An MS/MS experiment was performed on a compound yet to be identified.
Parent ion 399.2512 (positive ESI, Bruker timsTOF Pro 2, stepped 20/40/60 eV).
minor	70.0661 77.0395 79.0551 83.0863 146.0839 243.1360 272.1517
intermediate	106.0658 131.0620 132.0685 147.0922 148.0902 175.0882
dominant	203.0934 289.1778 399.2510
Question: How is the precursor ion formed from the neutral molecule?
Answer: [M+H]+
Question: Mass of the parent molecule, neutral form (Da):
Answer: 398.2430
Question: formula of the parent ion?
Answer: C21H31N6O2+
Question: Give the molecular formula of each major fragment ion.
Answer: 289.1778 C14H21N6O+; 203.0934 C10H11N4O+; 147.0922 C9H11N2+
Question: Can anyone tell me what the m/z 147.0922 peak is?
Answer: C9H11N2+
Question: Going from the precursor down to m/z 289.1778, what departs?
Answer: C7H10O
Question: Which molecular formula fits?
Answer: C21H30N6O2
Question: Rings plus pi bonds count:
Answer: 10
Question: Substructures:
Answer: amide; pyrrolidine; pyrazole
Question: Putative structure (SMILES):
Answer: Cc1nn(C)c(C)c1-c1cc(C(=O)NC2CCN(C(=O)C3CCCCC3)C2)[nH]n1
